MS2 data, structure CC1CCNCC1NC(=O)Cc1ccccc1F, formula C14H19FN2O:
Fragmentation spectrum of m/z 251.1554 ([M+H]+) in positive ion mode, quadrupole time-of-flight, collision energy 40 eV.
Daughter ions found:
STRONG: 98.097 109.045. MEDIUM: 234.130. WEAK: 69.070 81.070 83.030 83.074 154.067.
